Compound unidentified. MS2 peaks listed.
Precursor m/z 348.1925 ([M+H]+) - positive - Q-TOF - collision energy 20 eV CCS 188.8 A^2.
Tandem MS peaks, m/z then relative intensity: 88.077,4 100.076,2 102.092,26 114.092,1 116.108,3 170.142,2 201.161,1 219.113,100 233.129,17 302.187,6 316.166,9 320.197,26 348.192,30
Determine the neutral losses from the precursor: CO (carbon monoxide) to 320.197. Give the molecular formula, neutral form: C18H25N3O4. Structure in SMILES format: COCCN1CCCN(CC(O)COc2ccc(C#N)cc2)CC1=O.
